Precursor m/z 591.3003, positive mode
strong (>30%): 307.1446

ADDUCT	[2M+Na]+
NEUTRAL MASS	284.1558
FORMULA	C14H24N2O2S
INSTRUMENT	Bruker timsTOF Pro 2
COLLISION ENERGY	20 eV
CCS	240.9
